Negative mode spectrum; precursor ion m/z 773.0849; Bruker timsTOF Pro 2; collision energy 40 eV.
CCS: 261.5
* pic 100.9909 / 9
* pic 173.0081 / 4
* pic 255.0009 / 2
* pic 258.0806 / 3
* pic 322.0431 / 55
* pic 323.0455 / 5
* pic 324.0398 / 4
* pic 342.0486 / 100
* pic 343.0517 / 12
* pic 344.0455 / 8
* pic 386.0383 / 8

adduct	[2M-H]-
formula	C15H15ClFN3O4S
smiles	Cc1cc(C(=O)O)c(F)c(S(=O)(=O)N2CCC(n3cc(Cl)cn3)C2)c1
